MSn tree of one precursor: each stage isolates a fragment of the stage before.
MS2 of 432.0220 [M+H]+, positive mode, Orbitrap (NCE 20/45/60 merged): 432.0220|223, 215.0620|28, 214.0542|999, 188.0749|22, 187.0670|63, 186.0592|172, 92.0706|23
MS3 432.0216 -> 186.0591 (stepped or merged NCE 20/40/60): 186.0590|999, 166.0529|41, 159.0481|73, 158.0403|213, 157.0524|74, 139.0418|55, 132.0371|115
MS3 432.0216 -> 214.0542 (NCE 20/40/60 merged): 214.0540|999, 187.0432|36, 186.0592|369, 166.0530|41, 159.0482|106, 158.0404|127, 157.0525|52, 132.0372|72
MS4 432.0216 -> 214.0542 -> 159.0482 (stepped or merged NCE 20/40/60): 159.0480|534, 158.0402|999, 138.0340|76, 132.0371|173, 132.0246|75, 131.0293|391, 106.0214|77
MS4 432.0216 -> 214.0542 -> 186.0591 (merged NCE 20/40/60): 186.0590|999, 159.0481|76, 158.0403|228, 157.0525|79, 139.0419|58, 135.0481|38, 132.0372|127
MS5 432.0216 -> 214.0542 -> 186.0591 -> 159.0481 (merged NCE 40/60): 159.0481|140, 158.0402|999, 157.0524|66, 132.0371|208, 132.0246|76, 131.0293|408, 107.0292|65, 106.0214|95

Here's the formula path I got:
C15H16FIN3O3+ -(C4H9INO3)-> C11H7FN2+
C15H16FIN3O3+ -(C3H9INO2)-> C12H7FN2O+ -(C2HNO)-> C10H6FN+
C15H16FIN3O3+ -(C3H9INO2)-> C12H7FN2O+ -(CO)-> C11H7FN2+ -(CHN)-> C10H6FN+
1. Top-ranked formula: C15H15FIN3O3
2. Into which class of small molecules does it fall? Pyridines and derivatives / Pyridinecarboxylic acids and derivatives
3. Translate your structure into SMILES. O=C(NCC(O)CO)c1ccncc1Nc1ccc(I)cc1F
4. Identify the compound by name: Pimasertib
